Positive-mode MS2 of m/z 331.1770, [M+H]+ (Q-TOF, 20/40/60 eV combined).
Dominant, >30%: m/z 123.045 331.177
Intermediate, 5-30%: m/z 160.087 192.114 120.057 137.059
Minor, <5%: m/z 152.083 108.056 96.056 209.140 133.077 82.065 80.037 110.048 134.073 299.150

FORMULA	C17H22N4O3
SMILES	COC1CC(CNC(=O)c2c(C)coc2C)N(c2ccncn2)C1
NAME	N-{[(2R,4R)-4-methoxy-1-(pyrimidin-4-yl)pyrrolidin-2-yl]methyl}-2,4-dimethylfuran-3-carboxamide
